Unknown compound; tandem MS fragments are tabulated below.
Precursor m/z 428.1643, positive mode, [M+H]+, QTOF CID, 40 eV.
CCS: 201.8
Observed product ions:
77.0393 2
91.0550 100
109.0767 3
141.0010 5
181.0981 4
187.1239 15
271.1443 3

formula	C22H25N3O4S
smiles	CCOC(=O)C(NS(=O)(=O)c1ccccc1)c1c(C)nn(Cc2ccccc2)c1C
